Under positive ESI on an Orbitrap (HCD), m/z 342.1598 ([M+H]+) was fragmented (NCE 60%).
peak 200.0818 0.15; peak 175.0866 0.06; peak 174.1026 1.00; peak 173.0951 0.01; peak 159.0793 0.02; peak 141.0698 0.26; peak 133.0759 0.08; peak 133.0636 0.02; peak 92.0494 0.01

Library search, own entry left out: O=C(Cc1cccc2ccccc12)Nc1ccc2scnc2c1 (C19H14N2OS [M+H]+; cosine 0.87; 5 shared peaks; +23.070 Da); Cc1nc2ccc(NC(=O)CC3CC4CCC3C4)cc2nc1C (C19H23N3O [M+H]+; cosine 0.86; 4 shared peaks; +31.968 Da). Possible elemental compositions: C12H17F2N9O (+0.3 ppm), C14H20F5N3O (-0.4 ppm), C22H19N3O (-0.8 ppm), C9H18F3N9O2 (-3.0 ppm); 23 CHNOPSFCl formulas within 5 ppm. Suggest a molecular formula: C22H19N3O. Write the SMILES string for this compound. Cc1nc2ccc(NC(=O)Cc3cccc4ccccc34)cc2nc1C.
